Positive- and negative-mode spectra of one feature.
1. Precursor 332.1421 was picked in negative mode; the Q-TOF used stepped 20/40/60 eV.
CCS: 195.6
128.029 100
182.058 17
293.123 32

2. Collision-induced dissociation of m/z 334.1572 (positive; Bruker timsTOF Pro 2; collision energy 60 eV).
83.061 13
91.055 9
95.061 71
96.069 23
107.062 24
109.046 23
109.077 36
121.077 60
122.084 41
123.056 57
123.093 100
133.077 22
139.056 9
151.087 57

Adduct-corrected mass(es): 333.1494 from 332.1421 as [M-H]-, 333.1499 from 334.1572 as [M+H]+.
Q: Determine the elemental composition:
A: C17H20FN3O3
Q: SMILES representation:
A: Cc1ccc(F)c(OCC(=O)NC2(c3nc(C)c[nH]3)CCOC2)c1
